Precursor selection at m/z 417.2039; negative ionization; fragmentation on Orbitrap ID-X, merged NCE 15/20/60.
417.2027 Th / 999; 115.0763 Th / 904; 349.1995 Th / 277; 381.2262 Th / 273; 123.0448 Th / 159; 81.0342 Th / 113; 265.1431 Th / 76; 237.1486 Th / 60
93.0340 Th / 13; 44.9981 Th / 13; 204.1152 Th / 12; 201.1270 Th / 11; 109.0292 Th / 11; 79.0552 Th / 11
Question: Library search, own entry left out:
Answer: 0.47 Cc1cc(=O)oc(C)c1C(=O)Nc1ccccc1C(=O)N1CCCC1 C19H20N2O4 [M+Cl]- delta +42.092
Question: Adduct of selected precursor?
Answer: [M+Cl]-
Question: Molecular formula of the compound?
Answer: C21H34O6
Question: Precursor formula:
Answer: C21H34ClO6-
Question: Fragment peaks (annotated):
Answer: 381.2262 C21H33O6-, 349.1995 C20H29O5-, 265.1431 C15H21O4-, 237.1486 C14H21O3-, 123.0448 C7H7O2-, 115.0763 C6H11O2-, 81.0342 C5H5O-
Question: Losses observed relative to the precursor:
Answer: ClH (hydrogen chloride) to 381.2262
Question: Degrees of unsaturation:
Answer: 5
Question: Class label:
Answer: Organoheterocyclic compounds > Naphthofurans
Question: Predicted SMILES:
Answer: CCCCCC(=O)OC1C=C2COC(O)C2(O)C2(C)C(O)CCC(C)(C)C12
